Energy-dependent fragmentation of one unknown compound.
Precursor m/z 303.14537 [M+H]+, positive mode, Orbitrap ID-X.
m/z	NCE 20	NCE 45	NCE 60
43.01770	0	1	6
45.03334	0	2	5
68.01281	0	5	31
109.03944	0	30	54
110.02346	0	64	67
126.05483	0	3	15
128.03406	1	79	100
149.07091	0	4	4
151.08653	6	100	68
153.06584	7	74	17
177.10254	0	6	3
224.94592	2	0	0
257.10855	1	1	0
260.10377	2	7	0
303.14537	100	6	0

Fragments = 153.06584 C7H9N2O2+, 151.08653 C8H11N2O+, 110.02346 C5H4NO2+, 109.03944 C5H5N2O+, 68.01281 C3H2NO+
Formula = C15H18N4O3
Smiles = COc1ccnc(N2CCN(C(=O)c3ncoc3C)CC2)c1
Name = 1-(4-methoxypyridin-2-yl)-4-(5-methyl-1,3-oxazole-4-carbonyl)piperazine
